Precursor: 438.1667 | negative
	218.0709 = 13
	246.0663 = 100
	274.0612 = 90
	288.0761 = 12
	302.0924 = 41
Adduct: [M+HCOO]-
Formula: C22H23N3O4
Class: Diazanaphthalenes / Benzodiazines
Smiles: C#Cc1cccc(Nc2ncnc3cc(OCCOC)c(OCCOC)cc23)c1
Name: Erlotinib
Instrument: Orbitrap ID-X
Collision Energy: NCE 60
